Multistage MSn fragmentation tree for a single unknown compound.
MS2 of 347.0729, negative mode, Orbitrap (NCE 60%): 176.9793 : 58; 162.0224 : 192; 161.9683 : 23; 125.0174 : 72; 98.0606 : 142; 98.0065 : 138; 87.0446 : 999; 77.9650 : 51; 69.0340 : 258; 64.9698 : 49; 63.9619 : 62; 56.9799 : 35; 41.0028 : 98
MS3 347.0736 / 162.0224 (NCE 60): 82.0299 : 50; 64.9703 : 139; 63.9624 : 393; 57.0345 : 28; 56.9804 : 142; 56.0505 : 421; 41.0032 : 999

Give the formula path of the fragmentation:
C13H19N2O5S2-, minus C8H11NO2S gives C5H8NO3S-
{"adduct": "[M-H]-", "formula": "C13H20N2O5S2", "smiles": "Cc1ncc(S(=O)(=O)N2CCC(O)(C(C)(C)C(=O)O)CC2)s1"}
